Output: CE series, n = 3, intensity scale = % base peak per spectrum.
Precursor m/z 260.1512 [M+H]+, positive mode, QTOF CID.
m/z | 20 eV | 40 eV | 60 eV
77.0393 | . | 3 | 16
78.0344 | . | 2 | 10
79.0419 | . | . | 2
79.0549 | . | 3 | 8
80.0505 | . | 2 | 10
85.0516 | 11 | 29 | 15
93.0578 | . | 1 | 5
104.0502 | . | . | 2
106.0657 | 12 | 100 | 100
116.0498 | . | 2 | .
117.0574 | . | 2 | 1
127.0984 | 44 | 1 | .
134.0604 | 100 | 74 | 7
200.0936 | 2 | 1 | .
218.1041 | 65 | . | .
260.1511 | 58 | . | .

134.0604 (C8H8NO+) dominates at low energy and 106.0657 (C7H8N+) at high energy.
Formula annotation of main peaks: 218.1041 C10H12N5O+; 134.0604 C8H8NO+; 127.0984 C5H11N4+; 106.0657 C7H8N+; 85.0516 C2H5N4+; 80.0505 C5H6N+; 77.0393 C6H5+. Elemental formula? C13H17N5O. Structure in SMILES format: CC(C)n1ncnc1NC(=O)CCc1ccncc1.
